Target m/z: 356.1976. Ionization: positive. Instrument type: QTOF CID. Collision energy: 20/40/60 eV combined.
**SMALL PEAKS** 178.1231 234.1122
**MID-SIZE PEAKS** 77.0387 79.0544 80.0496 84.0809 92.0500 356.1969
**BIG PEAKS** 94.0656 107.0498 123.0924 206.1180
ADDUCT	[M+H]+
CANDIDATE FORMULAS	C13H31ClN5O2P (-0.2 ppm), C20H25N3O3 (+2.1 ppm), C10H29N9OS2 (-9.4 ppm); 42 CHNOPSFCl formulas within 10 ppm
FORMULA	C20H25N3O3
FRAGMENTS	206.1180 C12H16NO2+, 123.0924 C7H11N2+, 107.0498 C7H7O+, 94.0656 C6H8N+, 77.0387 C6H5+
GROUPS	amide; benzene ring; pyridine
SMILES	C(c1cccnc1)N(C)C(=O)C(NC(=O)COc1ccccc1)C(C)C
